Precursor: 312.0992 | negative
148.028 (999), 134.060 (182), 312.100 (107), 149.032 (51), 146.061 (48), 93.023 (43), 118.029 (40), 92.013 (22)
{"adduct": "[M-H]-", "formula": "C16H15N3O4", "fragments": "148.028 C7H4N2O2-; 146.061 C9H8NO-; 134.060 C8H8NO-; 118.029 C7H4NO-", "name": "(4-{[3-(furan-2-yl)-1,2,4-oxadiazol-5-yl]methyl}-3,4-dihydro-2H-1,4-benzoxazin-2-yl)methanol", "smiles": "OCC1CN(Cc2nc(-c3ccco3)no2)c2ccccc2O1", "instrument": "Bruker timsTOF Pro 2", "collision_energy": "20/40/60 eV combined", "ccs": "169.6"}
